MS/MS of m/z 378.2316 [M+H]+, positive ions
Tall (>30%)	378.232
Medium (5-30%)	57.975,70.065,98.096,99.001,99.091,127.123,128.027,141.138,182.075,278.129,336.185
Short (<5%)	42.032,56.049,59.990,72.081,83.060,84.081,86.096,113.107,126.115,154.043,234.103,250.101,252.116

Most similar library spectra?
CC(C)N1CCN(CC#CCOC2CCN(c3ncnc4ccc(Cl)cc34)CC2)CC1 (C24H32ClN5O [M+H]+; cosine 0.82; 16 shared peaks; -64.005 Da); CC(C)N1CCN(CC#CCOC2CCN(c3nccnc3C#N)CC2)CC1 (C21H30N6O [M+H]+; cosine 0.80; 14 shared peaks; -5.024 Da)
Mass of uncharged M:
377.2249
Formula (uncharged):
C19H31N5OS
Fragment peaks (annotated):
336.185 C16H26N5OS+, 182.075 C8H12N3S+, 141.138 C8H17N2+, 128.027 C4H6N3S+, 99.091 C5H11N2+, 99.001 C3H3N2S+, 98.096 C6H12N+, 70.065 C4H8N+
Neutral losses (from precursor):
C3H6 (propene) to 336.185
Total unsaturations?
7
Functional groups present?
tertiary amine, piperidine, piperazine, alkyne
Inferred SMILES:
CC(C)N1CCN(CC#CCOC2CCN(c3nnc(C)s3)CC2)CC1
Name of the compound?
1-(4-{[1-(5-methyl-1,3,4-thiadiazol-2-yl)piperidin-4-yl]oxy}but-2-yn-1-yl)-4-(propan-2-yl)piperazine
Instrument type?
Orbitrap ID-X, MSn scans merged into one pseudo-MS2
Collision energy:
merged NCE 20/40/45/60
